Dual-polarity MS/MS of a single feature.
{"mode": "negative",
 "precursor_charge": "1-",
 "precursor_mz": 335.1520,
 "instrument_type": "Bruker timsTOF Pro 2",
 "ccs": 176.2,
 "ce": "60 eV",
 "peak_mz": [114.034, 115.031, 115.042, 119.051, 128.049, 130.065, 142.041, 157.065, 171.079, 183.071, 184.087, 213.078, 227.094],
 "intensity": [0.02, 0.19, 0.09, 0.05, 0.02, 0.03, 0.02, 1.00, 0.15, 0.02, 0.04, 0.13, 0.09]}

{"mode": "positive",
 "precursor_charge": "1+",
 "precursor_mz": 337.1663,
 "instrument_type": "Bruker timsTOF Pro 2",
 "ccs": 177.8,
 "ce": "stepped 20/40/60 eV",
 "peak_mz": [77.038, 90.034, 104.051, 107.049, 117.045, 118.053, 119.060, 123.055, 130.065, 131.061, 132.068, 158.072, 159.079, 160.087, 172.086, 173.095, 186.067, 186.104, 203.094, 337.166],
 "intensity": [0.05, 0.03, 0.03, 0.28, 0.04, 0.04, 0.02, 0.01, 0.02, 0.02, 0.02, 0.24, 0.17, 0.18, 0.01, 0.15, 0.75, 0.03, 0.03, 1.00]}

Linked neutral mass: 336.1593 from 335.1520 as [M-H]-, 336.1590 from 337.1663 as [M+H]+
{"formula": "C19H20N4O2", "fragments": "from the [M+H]+ precursor, 186.067 C10H8N3O+, 160.087 C9H10N3+, 158.072 C9H8N3+, 107.049 C7H7O+, 77.038 C6H5+", "smiles": "Cc1nnc(-c2ccc(C(=O)NCCCc3ccc(O)cc3)cc2)[nH]1"}
